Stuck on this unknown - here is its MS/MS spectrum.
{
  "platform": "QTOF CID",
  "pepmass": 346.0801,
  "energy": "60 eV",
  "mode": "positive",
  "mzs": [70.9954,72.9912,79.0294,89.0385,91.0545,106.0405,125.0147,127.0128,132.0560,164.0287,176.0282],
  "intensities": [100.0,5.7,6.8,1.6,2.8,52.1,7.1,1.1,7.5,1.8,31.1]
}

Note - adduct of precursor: [M+H]+. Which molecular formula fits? C15H15N5OS2. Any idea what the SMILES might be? CCCc1cc(O)nc(SCc2csc(-c3ncccn3)n2)n1.
